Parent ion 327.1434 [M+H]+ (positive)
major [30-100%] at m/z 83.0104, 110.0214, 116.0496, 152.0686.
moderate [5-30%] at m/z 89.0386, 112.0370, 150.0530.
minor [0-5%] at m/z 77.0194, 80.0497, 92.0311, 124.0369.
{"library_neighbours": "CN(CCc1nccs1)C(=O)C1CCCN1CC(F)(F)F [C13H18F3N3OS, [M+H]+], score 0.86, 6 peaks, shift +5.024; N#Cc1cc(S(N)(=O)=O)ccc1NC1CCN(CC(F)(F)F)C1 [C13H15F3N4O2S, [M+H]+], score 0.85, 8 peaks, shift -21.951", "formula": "C15H17F3N4O", "groups": "tertiary amine, nitrile, urea, benzene ring, pyrrolidine, trifluoromethyl", "smiles": "N#Cc1cccc(CNC(=O)NC2CCN(CC(F)(F)F)C2)c1", "name": "1-[(3-cyanophenyl)methyl]-3-[1-(2,2,2-trifluoroethyl)pyrrolidin-3-yl]urea", "instrument": "Bruker timsTOF Pro 2", "collision_energy": "60 eV", "ccs": "173.5"}
